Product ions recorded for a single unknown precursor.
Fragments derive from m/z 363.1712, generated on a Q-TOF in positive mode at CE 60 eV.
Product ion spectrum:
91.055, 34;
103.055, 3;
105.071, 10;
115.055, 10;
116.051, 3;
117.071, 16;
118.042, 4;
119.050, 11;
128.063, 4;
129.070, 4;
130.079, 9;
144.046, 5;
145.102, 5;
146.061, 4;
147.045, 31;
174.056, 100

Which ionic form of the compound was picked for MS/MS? [M+H]+. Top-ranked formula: C22H22N2O3. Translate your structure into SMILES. Cc1ccc2c(c1)C(=O)N(CC(=O)N1CCC(c3ccccc3)C1C)C2=O.
